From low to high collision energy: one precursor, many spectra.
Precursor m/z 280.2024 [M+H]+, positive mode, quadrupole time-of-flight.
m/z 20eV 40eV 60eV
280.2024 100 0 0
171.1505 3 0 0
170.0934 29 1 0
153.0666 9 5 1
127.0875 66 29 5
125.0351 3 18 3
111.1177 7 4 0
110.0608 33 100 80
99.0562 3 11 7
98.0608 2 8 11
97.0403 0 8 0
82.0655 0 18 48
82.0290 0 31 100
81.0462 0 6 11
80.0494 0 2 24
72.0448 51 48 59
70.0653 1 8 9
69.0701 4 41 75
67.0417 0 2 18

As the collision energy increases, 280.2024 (C15H26N3O2+) gives way to 82.0290 (C4H4NO+) as the dominant ion.
fragments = 170.0934 C7H12N3O2+; 127.0875 C6H11N2O+; 125.0351 C5H5N2O2+; 110.0608 C6H8NO+; 99.0562 C4H7N2O+; 98.0608 C5H8NO+; 82.0655 C5H8N+; 82.0290 C4H4NO+
formula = C15H25N3O2
smiles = CCc1cc(CNC(=O)NC(C)C2CCCCC2)on1
